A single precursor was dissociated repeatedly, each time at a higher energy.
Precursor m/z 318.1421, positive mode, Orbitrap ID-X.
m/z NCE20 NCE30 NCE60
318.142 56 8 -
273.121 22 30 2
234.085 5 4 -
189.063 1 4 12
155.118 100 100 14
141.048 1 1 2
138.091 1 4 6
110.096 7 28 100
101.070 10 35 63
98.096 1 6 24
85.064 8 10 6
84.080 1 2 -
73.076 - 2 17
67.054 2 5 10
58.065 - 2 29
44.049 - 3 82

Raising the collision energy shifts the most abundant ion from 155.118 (C8H15N2O+) to 110.096 (C7H12N+).
1. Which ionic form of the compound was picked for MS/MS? [M+H]+
2. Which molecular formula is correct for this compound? C14H18F3N3O2
3. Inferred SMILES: NC(=O)CN1CCCC(COc2ncccc2C(F)(F)F)C1
